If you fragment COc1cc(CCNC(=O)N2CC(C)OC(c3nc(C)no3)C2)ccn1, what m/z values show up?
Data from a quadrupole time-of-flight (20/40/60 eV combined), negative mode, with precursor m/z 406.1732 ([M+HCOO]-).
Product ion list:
strong (>30%): 125.035 [C5H5N2O2-] 182.093 [C8H12N3O2-] 360.166 [C17H22N5O4-] 225.099 [C9H13N4O3-]
medium (5-30%): 107.039
weak (<5%): 141.070 124.053 [C5H6N3O-] 180.072 110.049
Ion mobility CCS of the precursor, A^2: 202.7
